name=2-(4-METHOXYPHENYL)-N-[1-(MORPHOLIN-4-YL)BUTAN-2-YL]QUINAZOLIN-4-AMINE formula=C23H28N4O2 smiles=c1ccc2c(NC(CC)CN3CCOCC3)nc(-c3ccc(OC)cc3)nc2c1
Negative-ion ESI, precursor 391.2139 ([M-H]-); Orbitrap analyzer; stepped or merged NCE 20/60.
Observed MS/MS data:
strong (>30%): 276.1142 [C17H14N3O-] 391.2141 [C23H27N4O2-]
medium (5-30%): 235.0748
weak (<5%): 250.0978 [C15H12N3O-] 260.0827 [C16H10N3O-] 290.1299 [C18H16N3O-]
